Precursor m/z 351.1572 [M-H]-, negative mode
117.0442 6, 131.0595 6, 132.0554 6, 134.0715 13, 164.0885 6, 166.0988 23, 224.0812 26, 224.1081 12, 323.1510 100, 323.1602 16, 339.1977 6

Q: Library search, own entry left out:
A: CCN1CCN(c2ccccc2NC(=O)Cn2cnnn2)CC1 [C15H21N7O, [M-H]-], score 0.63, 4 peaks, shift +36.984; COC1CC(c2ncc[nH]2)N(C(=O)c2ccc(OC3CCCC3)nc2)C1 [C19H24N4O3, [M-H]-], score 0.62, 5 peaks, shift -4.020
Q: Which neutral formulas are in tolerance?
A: C18H20N6O2 (-0.8 ppm), C12H25ClF4N4O (-2.3 ppm), C15H26F2N2O3S (+3.6 ppm); 55 CHNOPSFCl formulas within 10 ppm
Q: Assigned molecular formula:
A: C18H20N6O2
Q: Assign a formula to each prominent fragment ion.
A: 323.1602 C17H19N6O-; 224.0812 C13H10N3O-; 166.0988 C8H12N3O-; 134.0715 C7H8N3-; 117.0442 C7H5N2-
Q: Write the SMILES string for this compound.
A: COC1CC(c2ncc[nH]2)N(C(=O)c2cn(-c3ccccc3C)nn2)C1
Q: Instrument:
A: Bruker timsTOF Pro 2
Q: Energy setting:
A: stepped 20/40 eV
Q: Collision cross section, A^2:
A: 185.5
